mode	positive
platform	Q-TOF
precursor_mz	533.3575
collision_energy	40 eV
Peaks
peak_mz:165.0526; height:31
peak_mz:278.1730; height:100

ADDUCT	[2M+Na]+
FORMULA	C14H25NO3
FRAGMENTS	278.1730 C14H25NNaO3+, 165.0526 C7H10NaO3+
SMILES	CC1CCC(C)N(C(=O)CC(C)(C)CC(=O)O)C1
